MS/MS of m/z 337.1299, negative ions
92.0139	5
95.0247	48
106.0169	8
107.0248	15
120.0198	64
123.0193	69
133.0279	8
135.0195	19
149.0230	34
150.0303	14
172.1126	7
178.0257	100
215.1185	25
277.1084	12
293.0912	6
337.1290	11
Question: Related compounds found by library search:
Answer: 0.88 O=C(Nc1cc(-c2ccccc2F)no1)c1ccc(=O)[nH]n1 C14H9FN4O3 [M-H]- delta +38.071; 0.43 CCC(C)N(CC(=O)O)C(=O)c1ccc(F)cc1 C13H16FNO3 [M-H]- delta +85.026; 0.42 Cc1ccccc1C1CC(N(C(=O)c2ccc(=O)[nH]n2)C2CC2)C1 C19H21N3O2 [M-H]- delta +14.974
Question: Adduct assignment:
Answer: [M-H]-
Question: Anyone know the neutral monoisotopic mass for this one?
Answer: 338.1379
Question: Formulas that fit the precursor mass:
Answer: C13H19ClN8O (+0.4 ppm), C18H18N4O3 (-2.1 ppm), C17H26Cl2F2 (-2.3 ppm); 57 CHNOPSFCl formulas within 10 ppm
Question: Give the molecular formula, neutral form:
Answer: C18H18N4O3
Question: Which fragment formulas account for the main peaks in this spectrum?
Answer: 277.1084 C16H13N4O-; 215.1185 C13H15N2O-; 172.1126 C12H14N-; 123.0193 C5H3N2O2-; 120.0198 C5H2N3O-; 107.0248 C5H3N2O-; 106.0169 C5H2N2O-; 95.0247 C4H3N2O-
Question: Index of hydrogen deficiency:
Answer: 12
Question: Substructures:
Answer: amide; benzene ring
Question: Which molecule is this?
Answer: N-[3-(4-tert-butylphenyl)-1,2-oxazol-5-yl]-6-oxo-1,6-dihydropyridazine-3-carboxamide
Question: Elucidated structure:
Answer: CC(C)(C)c1ccc(-c2cc(NC(=O)c3ccc(=O)[nH]n3)on2)cc1
Question: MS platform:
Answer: Bruker timsTOF Pro 2
Question: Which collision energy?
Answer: 40 eV
Question: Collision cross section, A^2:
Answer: 194.2
